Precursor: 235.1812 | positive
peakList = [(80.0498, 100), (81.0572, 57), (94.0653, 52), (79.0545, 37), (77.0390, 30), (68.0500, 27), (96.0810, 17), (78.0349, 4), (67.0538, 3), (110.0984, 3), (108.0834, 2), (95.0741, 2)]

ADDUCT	[M+H-2H2O]+
CANDIDATE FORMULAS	C14H26N2O3 (+2.6 ppm), C14H26F4 (-7.4 ppm), C7H23FN8O2 (+8.3 ppm); 4 CHNOPSFCl formulas within 10 ppm
FORMULA	C14H26N2O3
FRAGMENTS	96.0810 C6H10N+, 94.0653 C6H8N+, 81.0572 C5H7N+, 80.0498 C5H6N+, 79.0545 C6H7+, 78.0349 C5H4N+, 68.0500 C4H6N+, 67.0538 C5H7+
RDBE	3
SMILES	CCCN(CC(=O)O)C(=O)C(C)N1CCCCCC1
INSTRUMENT	Bruker timsTOF Pro 2
COLLISION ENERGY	60 eV
CCS	164.1
